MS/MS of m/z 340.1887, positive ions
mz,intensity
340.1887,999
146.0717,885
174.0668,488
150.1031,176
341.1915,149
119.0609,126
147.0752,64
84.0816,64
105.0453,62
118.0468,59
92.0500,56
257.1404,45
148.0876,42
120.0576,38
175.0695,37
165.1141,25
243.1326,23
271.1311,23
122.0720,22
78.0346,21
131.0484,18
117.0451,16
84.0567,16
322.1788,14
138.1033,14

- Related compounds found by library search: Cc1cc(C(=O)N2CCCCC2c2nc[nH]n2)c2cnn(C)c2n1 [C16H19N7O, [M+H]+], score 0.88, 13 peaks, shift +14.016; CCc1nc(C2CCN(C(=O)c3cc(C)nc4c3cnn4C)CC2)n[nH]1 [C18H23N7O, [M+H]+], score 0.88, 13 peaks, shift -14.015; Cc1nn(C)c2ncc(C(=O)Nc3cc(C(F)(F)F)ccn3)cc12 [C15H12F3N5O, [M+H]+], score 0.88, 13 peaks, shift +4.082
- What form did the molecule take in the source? [M+H]+
- Top-ranked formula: C17H21N7O
- Which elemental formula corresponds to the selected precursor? C17H22N7O+
- Determine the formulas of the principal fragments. 257.1404 C14H17N4O+, 174.0668 C9H8N3O+, 150.1031 C8H12N3+, 146.0717 C8H8N3+, 119.0609 C7H7N2+, 105.0453 C6H5N2+, 92.0500 C6H6N+, 84.0816 C5H10N+
- Can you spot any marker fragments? 84.0816 = tetrahydropyridinium (piperidine type)
- Structure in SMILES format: Cc1cc(C(=O)N2CCCCC2c2n[nH]c(C)n2)c2cnn(C)c2n1
- State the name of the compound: 1-{1,6-dimethyl-1H-pyrazolo[3,4-b]pyridine-4-carbonyl}-2-(5-methyl-1H-1,2,4-triazol-3-yl)piperidine
- MS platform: Bruker timsTOF Pro 2
- Energy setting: stepped 20/40/60 eV
- CCS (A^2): 186.7
